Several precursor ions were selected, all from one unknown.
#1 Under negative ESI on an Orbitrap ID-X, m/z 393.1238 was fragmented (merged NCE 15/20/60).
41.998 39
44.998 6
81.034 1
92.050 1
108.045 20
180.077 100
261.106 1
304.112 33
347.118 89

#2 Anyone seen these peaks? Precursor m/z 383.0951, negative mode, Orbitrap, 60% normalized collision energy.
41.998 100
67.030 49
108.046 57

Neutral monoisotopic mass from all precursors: 348.1256 from 393.1238 as [M+HCOO]-, 348.1257 from 383.0951 as [M+Cl]-.
Which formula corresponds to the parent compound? C16H20N4O3S. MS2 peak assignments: from the [M+Cl]- precursor, 67.030 C3H3N2-; 41.998 CNO-. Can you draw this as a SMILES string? CC(Cc1ccsc1)NC(=O)NCc1cn(C2CC2)c(=O)[nH]c1=O.
